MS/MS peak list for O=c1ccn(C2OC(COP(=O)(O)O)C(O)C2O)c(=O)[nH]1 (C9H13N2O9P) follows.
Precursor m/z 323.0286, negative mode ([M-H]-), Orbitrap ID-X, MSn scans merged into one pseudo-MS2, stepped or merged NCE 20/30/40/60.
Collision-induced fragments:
(41.998 8)
(78.959 100)
(96.969 39)
(107.014 3)
(111.020 8)
(138.980 5)
(150.980 4)
(151.003 3)
(211.001 11)
(280.022 7)
(323.027 51)
